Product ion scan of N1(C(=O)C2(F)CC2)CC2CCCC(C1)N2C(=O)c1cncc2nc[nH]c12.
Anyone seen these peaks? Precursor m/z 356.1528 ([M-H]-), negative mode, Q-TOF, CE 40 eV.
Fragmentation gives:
mz <- c(102.036, 103.019, 117.033, 118.040, 143.036, 160.052, 161.047, 213.078, 252.125, 253.113, 270.136, 356.152)
ab <- c(108, 137, 231, 195, 119, 292, 350, 74, 693, 377, 74, 999)
ann <- c("C4H5FNO-", NA, NA, "C6H4N3-", "C7H3N4-", NA, "C7H5N4O-", "C11H9N4O-", "C14H14N5-", NA, "C14H16N5O-", "C18H19FN5O2-")
CCS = 195.3
